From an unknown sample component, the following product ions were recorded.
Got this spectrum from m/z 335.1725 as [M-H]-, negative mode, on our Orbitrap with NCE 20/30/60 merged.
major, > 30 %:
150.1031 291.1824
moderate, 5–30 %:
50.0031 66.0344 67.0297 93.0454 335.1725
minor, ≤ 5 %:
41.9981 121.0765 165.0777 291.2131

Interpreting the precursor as [M-H]- gives M = 335.1725 + 1.0073, i.e. 336.1798 Da.
Exam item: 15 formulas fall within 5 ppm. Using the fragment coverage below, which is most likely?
C16H24N4O4 +0.1 ppm, 100%
C14H26F2N4OS +0.7 ppm, 55%
C11H25ClN8O2 +2.6 ppm, 99%
C10H25N8O3P +3.1 ppm, 100%
C13H25FN4O5 -3.3 ppm, 99%
Rather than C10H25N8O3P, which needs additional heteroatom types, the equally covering C16H24N4O4 is selected (+0.1 ppm, RDBE 7).
Consistent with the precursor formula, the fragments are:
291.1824 C15H23N4O2-, loss of carbon dioxide (CO2)
150.1031 C8H12N3-, loss of C8H11NO4
93.0454 C5H5N2-, loss of C11H18N2O4
67.0297 C3H3N2-, loss of C13H20N2O4
66.0344 C4H4N-, loss of C12H19N3O4
50.0031 C3N-, loss of C13H23N3O4
Matched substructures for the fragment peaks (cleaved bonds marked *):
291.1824 *c1ccn(C2CCN(C(=O)N3CC(C)OC(C)C3)CC2)n1
150.1031 *c1ccn(C2CCN(*)CC2)n1
67.0297 *c1ccn(*)n1
This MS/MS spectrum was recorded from CC1CN(C(=O)N2CCC(n3ccc(C(=O)O)n3)CC2)CC(C)O1, which has the formula C16H24N4O4.
